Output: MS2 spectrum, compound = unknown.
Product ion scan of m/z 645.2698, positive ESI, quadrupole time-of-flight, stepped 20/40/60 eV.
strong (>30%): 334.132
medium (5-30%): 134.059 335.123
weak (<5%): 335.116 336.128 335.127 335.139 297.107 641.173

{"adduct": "[2M+Na]+", "neutral_mass": "311.1416", "formula": "C13H21N5O2S", "rdbe": "6", "smiles": "CCN(CC)C(=O)N1CCC(C(=O)Nc2nncs2)CC1"}
